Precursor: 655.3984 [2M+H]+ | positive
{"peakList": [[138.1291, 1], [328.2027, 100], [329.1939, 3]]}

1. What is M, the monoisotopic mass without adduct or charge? 327.1947
2. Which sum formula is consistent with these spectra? C19H25N3O2
3. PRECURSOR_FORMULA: C38H51N6O4+
4. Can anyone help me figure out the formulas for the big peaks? 328.2027 C19H26N3O2+
5. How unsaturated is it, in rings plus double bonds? 9
6. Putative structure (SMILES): CC(=O)Nc1cccc(CNC(=O)c2cc(C)n(C(C)C)c2C)c1
7. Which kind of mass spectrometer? Bruker timsTOF Pro 2
8. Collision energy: 20 eV
9. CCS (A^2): 259.1
